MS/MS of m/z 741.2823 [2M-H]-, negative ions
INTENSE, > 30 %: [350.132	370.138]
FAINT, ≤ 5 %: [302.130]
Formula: C17H20F3N3O3
Precursor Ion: C34H39F6N6O6-
Fragments: 370.138 C17H19F3N3O3-; 350.132 C17H18F2N3O3-
Groups: amide, alcohol, benzene ring, pyrrolidine, imidazole, trifluoromethyl
Smiles: CC(C)(O)C1CCCN1C(=O)c1ccc2c(c1)[nH]c(=O)n2CC(F)(F)F
Instrument: Bruker timsTOF Pro 2
Collision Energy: stepped 20/40/60 eV
Ccs: 266.1
